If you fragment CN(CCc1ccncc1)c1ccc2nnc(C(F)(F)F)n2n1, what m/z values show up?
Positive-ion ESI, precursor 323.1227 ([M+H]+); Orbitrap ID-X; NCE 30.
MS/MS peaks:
106.0647=1.00 C7H8N+|230.0648=0.13 C8H7F3N5+|323.1230=0.03 C14H14F3N6+
